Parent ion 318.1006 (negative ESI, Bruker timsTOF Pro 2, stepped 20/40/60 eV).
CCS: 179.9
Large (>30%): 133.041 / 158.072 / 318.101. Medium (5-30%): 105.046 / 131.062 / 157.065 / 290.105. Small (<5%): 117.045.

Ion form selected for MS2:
[M-H]-
What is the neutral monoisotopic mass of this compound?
319.1069
Give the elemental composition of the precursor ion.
C17H12N5O2-
Deduce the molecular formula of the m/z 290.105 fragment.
C16H12N5O-
Observed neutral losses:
CO (carbon monoxide) to 290.105
Write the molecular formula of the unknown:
C17H13N5O2
Hydrogen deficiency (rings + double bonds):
14
SMILES:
O=C(Nc1ccc(-n2ccnc2)cc1)c1cn[nH]c1-c1ccco1
